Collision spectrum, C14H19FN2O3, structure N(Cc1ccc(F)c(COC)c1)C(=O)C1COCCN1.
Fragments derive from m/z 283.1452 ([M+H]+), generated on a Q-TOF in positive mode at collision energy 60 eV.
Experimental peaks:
**> 30 %** 123.0612 86.0610 103.0552 77.0395
**5–30 %** 97.0454
**≤ 5 %** 102.0468 101.0390 109.0457 122.0532 121.0454 95.0300 91.0552
CCS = 159.0
